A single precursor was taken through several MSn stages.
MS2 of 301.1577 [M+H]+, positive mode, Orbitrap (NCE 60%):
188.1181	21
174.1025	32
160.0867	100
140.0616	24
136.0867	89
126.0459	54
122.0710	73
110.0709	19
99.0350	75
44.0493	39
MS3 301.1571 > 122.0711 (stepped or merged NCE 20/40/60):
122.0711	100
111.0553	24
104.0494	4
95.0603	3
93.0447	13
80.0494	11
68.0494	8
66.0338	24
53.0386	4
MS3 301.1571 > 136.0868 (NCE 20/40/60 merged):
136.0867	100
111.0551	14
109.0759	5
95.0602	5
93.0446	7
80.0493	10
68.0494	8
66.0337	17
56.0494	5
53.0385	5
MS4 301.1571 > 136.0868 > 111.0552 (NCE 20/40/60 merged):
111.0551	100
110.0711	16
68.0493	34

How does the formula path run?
C15H18FN6+ -(C9H10FN3)-> C6H8N3+
C15H18FN6+ -(C8H8FN3)-> C7H10N3+
{"formula": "C15H17FN6", "smiles": "Cc1ccnc(N2CC3CN(c4ncncc4F)CC3C2)n1"}
